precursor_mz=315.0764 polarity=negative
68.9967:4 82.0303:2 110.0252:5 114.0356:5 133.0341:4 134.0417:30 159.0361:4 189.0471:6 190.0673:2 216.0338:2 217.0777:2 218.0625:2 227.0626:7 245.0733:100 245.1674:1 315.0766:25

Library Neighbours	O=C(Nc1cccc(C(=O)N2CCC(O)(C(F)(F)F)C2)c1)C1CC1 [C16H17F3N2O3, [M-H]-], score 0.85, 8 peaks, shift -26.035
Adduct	[M-H]-
Candidate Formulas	C14H12F4N2O2 (+0.6 ppm), C9H13ClF4N6 (+3.3 ppm), C16H19ClF2S (-8.6 ppm); 68 CHNOPSFCl formulas within 10 ppm
Formula	C14H12F4N2O2
Fragments	245.0733 C13H10FN2O2-; 227.0626 C13H8FN2O-; 189.0471 C10H6FN2O-; 159.0361 C9H4FN2-; 134.0417 C8H5FN-; 133.0341 C5H5F2NO-; 114.0356 C5H5FNO-; 110.0252 C5H4NO2-
Smiles	O=C(c1cc2c(F)cccc2[nH]1)N1CCC(O)(C(F)(F)F)C1
Name	1-(4-fluoro-1H-indole-2-carbonyl)-3-(trifluoromethyl)pyrrolidin-3-ol
Instrument	Bruker timsTOF Pro 2
Collision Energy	stepped 20/40/60 eV
Ccs	160.2
